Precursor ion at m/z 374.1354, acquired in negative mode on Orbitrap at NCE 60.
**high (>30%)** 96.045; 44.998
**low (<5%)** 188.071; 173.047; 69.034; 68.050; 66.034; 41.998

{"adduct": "[M+HCOO]-", "neutral_mass": "329.1376", "formula": "C17H19N3O4", "fragments": "188.071 C11H10NO2-; 96.045 C5H6NO-", "diagnostic_ions": "41.998 = cyanate", "smiles": "COc1cccc(N2CC(NC(=O)NCc3ccco3)CC2=O)c1"}
